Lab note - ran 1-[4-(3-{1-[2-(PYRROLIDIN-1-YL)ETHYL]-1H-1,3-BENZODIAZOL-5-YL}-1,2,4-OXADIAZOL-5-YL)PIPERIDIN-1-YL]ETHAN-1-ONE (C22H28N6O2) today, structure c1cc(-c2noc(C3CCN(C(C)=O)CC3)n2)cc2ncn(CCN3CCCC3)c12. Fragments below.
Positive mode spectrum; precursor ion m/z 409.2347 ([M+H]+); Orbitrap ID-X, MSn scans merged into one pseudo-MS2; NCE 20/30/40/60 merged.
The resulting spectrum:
98.0962,100; 56.0494,42; 409.2344,14; 55.0541,12; 44.0494,3; 41.0260,3
